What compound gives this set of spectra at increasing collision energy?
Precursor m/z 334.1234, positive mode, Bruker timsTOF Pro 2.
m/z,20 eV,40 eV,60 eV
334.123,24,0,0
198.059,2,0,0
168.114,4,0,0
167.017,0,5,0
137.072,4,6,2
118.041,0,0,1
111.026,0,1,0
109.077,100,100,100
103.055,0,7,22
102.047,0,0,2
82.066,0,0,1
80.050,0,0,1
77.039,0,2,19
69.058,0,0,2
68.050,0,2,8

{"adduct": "[M+H]+", "fragments": "109.077 C6H9N2+, 103.055 C8H7+, 77.039 C6H5+", "formula": "C16H19N3O3S", "smiles": "Cc1n[nH]c(C)c1CC(=O)N(C)C1CS(=O)(=O)c2ccccc21", "name": "2-(3,5-dimethyl-1H-pyrazol-4-yl)-N-(1,1-dioxo-2,3-dihydro-1lambda6-benzothiophen-3-yl)-N-methylacetamide"}
